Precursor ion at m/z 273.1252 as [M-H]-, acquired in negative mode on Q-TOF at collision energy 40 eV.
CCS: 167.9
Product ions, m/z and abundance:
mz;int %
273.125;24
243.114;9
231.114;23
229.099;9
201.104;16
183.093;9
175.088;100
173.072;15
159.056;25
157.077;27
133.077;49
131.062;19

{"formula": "C15H18N2O3", "smiles": "CC(=O)N1CCc2c(NC(=O)C3CCOC3)cccc21", "name": "(3R)-N-(1-acetyl-2,3-dihydro-1H-indol-4-yl)oxolane-3-carboxamide"}
